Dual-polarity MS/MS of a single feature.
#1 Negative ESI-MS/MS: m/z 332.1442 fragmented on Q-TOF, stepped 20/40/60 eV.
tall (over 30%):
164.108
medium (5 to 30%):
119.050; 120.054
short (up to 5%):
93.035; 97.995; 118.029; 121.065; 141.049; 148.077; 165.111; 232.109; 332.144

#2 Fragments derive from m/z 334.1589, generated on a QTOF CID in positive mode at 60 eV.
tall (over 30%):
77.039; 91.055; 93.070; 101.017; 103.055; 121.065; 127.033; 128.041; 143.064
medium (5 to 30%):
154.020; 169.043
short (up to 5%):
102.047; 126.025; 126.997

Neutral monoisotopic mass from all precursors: 333.1515 from 332.1442 as [M-H]-; 333.1516 from 334.1589 as [M+H]+.
Q: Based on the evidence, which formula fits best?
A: C17H23N3O2S
Q: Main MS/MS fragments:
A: from the [M+H]+ precursor, 143.064 C6H11N2S+; 128.041 C5H8N2S+; 121.065 C8H9O+; 103.055 C8H7+; 77.039 C6H5+
Q: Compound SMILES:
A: O=C(Nc1ncc(C(C)C)s1)N(CC)C(C)c1cccc(O)c1
